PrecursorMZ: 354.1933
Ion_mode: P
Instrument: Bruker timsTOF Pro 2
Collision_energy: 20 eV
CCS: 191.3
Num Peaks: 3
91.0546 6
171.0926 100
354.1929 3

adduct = [M+H]+
formula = C19H23N5O2
fragments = 171.0926 C11H11N2+; 91.0546 C7H7+
diagnostic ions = 91.0546 = benzyl/tropylium
smiles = Cn1cc(OC2CN(Cc3cnn(Cc4ccccc4)c3)CC2O)cn1
